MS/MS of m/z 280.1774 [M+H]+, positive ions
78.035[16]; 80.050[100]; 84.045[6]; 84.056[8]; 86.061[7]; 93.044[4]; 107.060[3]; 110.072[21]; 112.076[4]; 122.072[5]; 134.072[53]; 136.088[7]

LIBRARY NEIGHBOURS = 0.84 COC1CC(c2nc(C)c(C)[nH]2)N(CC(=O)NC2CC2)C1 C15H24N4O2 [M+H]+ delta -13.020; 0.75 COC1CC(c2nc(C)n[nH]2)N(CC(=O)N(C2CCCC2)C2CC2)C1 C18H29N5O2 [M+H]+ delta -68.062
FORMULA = C13H21N5O2
FRAGMENTS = 134.072 C7H8N3+, 110.072 C5H8N3+, 84.056 C3H6N3+, 80.050 C5H6N+, 78.035 C5H4N+
SMILES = COC1CC(c2nc(C)n[nH]2)N(CC(=O)NC2CC2)C1
INSTRUMENT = Bruker timsTOF Pro 2
COLLISION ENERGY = 60 eV
CCS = 167.1
